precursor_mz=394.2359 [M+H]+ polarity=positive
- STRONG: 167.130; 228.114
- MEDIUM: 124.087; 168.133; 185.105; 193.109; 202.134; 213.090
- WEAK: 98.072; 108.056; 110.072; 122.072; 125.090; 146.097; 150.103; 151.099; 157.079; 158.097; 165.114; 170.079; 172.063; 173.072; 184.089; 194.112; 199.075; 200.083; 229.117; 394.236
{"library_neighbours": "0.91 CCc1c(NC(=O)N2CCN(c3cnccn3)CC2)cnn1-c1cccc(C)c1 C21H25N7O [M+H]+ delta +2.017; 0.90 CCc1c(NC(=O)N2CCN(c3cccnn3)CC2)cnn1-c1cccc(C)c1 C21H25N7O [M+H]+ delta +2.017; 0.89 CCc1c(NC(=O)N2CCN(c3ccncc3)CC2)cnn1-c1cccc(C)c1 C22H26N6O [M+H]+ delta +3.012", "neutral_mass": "393.2277", "formula": "C21H27N7O", "fragments": "228.114 C13H14N3O+; 202.134 C12H16N3+; 193.109 C9H13N4O+; 167.130 C8H15N4+; 165.114 C8H13N4+; 151.099 C7H11N4+; 124.087 C6H10N3+", "rdbe": "12", "smiles": "CCc1c(NC(=O)N2CCN(c3cc(C)[nH]n3)CC2)cnn1-c1cccc(C)c1", "instrument": "Bruker timsTOF Pro 2", "collision_energy": "20/40/60 eV combined", "ccs": "203.9"}
